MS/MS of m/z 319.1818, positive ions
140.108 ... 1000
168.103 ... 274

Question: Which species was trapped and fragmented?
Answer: [M+H]+
Question: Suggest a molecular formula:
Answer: C18H23FN2O2
Question: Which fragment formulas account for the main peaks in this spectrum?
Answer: 168.103 C9H14NO2+; 140.108 C8H14NO+
Question: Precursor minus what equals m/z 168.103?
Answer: C9H10FN
Question: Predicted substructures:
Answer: amide, lactam, benzene ring, aryl fluoride
Question: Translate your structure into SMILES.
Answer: CC(C)C(C(=O)NC1CC1c1ccc(F)cc1)N1CCCC1=O
Question: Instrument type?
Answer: Bruker timsTOF Pro 2
Question: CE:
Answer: 20 eV
Question: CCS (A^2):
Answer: 180.9
